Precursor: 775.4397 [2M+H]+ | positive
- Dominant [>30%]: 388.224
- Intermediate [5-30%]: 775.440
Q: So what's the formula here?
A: C21H29N3O4
Q: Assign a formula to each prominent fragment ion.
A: 388.224 C21H30N3O4+
Q: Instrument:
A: Bruker timsTOF Pro 2
Q: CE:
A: 20 eV
Q: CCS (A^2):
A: 277.1
